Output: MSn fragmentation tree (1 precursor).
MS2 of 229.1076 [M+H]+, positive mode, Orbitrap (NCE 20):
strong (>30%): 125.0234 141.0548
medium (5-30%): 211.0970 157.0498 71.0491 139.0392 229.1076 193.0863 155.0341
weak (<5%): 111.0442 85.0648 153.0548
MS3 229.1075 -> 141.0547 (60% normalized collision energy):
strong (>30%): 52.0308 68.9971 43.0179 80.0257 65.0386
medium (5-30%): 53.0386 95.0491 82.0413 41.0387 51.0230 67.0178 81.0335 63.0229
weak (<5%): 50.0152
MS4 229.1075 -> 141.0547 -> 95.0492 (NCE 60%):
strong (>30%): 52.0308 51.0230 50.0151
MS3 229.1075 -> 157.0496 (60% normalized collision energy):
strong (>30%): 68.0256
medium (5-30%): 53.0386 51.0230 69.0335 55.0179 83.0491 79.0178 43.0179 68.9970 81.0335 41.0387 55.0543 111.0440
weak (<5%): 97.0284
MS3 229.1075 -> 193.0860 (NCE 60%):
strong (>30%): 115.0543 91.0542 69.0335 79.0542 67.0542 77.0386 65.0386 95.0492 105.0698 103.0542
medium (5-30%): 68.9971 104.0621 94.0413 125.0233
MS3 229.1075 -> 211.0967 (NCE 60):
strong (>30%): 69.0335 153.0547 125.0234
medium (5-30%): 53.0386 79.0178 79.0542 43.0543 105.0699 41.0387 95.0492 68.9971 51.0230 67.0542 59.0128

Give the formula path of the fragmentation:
C11H17O5+ -(C4H8O2)-> C7H9O3+ -(CH2O2)-> C6H7O+
C11H17O5+ -(C4H8O)-> C7H9O4+
C11H17O5+ -(H4O2)-> C11H13O3+
C11H17O5+ -(H2O)-> C11H15O4+
Q: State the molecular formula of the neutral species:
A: C11H16O5
Q: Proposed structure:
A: c1(OC)cc(C(O)C(O)CCC)oc(=O)c1
Q: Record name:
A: (1'S,2'R)-LL-P880gamma
